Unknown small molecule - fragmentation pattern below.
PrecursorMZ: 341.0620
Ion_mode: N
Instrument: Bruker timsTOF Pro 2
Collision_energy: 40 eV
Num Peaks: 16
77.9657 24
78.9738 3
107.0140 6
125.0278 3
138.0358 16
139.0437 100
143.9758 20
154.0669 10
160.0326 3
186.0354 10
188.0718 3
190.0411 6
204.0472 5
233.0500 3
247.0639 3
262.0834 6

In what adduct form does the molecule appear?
[M-H]-
Elemental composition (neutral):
C14H15FN2O5S
Structure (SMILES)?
COc1ccc(N(C)C(=O)c2cc(S(N)(=O)=O)oc2C)cc1F
What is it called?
N-(3-fluoro-4-methoxyphenyl)-N,2-dimethyl-5-sulfamoylfuran-3-carboxamide
